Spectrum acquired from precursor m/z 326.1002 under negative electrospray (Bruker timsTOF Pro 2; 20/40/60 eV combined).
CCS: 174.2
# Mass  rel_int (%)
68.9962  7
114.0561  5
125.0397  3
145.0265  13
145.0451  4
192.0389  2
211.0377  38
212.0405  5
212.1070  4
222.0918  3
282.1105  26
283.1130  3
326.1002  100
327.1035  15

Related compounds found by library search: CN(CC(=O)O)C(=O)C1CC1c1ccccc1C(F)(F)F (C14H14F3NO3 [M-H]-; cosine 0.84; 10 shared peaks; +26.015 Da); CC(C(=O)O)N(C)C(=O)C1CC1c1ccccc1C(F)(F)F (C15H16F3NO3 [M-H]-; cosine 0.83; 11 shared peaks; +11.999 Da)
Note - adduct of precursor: [M-H]-
What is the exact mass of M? 327.1082
Possible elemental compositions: C16H16F3NO3 (-2.3 ppm), C7H18F4N5O3P (-2.6 ppm), C12H26NO3PS2 (-5.2 ppm), C13H18ClN5O3 (-7.2 ppm), C9H19ClFN7OS (+9.3 ppm); 56 CHNOPSFCl formulas within 10 ppm
Best-fit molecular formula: C16H16F3NO3
Formula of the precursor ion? C16H15F3NO3-
Main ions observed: 282.1105 C15H15F3NO-; 211.0377 C11H6F3O-; 145.0265 C7H4F3-; 114.0561 C5H8NO2-; 68.9962 CF3-
What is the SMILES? O=C(O)C1CCCN1C(=O)C1CC1c1ccccc1C(F)(F)F
Substance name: 1-{2-[2-(trifluoromethyl)phenyl]cyclopropanecarbonyl}pyrrolidine-2-carboxylic acid
